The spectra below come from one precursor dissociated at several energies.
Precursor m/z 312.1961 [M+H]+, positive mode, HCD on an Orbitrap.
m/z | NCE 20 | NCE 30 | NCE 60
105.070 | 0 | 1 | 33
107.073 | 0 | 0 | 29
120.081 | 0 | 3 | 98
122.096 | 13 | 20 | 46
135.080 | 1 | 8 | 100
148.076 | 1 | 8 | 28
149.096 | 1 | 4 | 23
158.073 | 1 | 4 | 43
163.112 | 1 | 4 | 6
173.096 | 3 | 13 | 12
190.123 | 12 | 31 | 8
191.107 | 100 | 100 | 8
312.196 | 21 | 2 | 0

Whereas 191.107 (C12H15O2+) is the most intense fragment under gentle conditions, 135.080 (C9H11O+) prevails under harsh ones.
{"fragments": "191.107 C12H15O2+, 190.123 C12H16NO+, 173.096 C12H13O+, 158.073 C11H10O+, 149.096 C10H13O+, 148.076 C9H10NO+, 135.080 C9H11O+, 122.096 C8H12N+", "formula": "C20H25NO2", "smiles": "O(C)c1ccc(CCCC(=O)Nc2cc(C)ccc2C)cc1C", "name": "N-(2,5-dimethylphenyl)-4-(4-methoxy-3-methylphenyl)butanamide"}
